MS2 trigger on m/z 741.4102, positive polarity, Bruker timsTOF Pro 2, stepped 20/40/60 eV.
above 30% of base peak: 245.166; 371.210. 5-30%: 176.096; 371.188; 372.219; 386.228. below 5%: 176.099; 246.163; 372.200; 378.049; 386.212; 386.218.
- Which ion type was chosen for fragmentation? [2M+H]+
- Monoisotopic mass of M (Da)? 370.2005
- Molecular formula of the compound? C20H26N4O3
- Which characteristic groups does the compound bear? amide; lactam; aniline nitrogen; benzene ring
- What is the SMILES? CCCCC(Nc1ccc2c(c1)CCCC(=O)N2)C(=O)Nc1cc(C)on1
